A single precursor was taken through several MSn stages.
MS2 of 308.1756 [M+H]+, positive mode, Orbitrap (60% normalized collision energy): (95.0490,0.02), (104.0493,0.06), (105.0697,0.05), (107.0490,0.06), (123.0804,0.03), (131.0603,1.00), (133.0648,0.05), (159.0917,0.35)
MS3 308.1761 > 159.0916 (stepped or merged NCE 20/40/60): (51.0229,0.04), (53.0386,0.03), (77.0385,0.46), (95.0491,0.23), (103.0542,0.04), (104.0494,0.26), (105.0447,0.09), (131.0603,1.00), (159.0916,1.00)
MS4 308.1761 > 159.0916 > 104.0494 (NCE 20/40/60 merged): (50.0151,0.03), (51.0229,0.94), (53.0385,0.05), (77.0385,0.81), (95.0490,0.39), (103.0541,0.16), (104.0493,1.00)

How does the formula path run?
C19H22N3O+ -(C9H11NO)-> C10H11N2+ -(C3H5N)-> C7H6N+
Q: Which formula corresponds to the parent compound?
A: C19H21N3O
Q: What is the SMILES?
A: C(NC(=O)c1cc(C)cc(C)c1)c1nn(CC)c2ccccc12
